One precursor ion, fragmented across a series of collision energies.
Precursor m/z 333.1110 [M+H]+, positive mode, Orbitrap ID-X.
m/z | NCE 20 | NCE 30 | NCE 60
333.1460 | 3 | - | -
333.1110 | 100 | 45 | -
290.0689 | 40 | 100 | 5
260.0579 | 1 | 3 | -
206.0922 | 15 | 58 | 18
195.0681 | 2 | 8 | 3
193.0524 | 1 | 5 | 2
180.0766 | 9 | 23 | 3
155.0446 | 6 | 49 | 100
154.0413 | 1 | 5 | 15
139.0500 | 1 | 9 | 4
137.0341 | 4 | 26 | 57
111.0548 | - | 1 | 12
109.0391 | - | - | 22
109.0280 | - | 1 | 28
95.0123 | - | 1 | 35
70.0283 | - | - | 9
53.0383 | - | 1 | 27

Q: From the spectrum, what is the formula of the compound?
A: C16H17ClN4O2
Q: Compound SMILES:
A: Cn1nc(C(=O)N2CCN(c3ccccc3Cl)CC2)ccc1=O
